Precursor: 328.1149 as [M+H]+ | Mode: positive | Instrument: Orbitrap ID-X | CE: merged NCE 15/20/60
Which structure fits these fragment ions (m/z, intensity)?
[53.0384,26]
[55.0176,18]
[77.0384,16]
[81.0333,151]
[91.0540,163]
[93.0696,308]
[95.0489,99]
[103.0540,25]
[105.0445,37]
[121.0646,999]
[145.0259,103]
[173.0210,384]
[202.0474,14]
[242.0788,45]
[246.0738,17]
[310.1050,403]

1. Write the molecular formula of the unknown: C16H16F3NO3
2. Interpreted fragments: 310.1050 C16H15F3NO2+, 173.0210 C8H4F3O+, 121.0646 C8H9O+
3. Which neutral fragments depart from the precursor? H2O (water) to 310.1050
4. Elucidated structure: CC(O)(CNC(=O)c1ccccc1C(F)(F)F)Cc1ccco1
